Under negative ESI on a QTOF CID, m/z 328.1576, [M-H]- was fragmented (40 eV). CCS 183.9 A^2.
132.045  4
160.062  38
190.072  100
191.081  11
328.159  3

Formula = C17H20FN5O
Smiles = n1cnn2c(NCC(C)(C)c3ccc(F)cc3)cc(COC)nc12
